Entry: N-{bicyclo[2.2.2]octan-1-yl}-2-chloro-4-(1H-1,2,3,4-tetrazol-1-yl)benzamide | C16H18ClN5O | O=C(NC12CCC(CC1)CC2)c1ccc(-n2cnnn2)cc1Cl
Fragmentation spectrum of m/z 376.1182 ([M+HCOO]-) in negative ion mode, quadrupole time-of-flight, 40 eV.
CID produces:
179.0134(100)
151.0069(84)
302.1076(78)
115.0295(49)
330.1130(12)
266.1296(7)
239.1192(7)
CCS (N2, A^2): 186.5
